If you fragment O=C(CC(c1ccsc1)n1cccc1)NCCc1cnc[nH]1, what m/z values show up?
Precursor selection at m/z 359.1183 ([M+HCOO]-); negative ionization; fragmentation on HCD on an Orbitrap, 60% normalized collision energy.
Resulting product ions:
mz,intensity,formula
41.9980,224,CNO-
44.9977,58,
66.0343,342,C4H4N-
81.0452,312,C4H5N2-
93.0452,158,C5H5N2-
108.0561,23,C5H6N3-
110.0717,40,C5H8N3-
151.0090,31,
152.0168,999,
246.0697,124,C12H12N3OS-
